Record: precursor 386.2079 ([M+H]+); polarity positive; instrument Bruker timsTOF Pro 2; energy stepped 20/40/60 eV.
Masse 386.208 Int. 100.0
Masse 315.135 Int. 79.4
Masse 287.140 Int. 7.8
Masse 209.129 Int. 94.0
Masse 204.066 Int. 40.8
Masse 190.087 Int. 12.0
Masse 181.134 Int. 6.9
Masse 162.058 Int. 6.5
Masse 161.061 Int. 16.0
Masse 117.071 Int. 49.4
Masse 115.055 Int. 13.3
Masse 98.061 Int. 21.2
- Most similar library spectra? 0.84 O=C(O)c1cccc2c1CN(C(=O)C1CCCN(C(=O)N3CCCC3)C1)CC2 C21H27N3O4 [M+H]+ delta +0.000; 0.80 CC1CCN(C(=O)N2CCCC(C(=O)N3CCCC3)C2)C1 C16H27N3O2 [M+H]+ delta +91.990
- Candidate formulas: C21H27N3O4 (+1.2 ppm), C16H36ClN3OS2 (+4.6 ppm), C12H32N7O3PS (-4.9 ppm), C9H24F5N9O2 (+8.6 ppm), C24H29ClFN (+8.7 ppm); 63 CHNOPSFCl formulas within 10 ppm
- Suggest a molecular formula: C21H27N3O4
- Neutral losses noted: C4H9N (pyrrolidine) to 315.135
- Structure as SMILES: O=C(O)c1cccc2c1CCN(C(=O)C1CCCN(C(=O)N3CCCC3)C1)C2
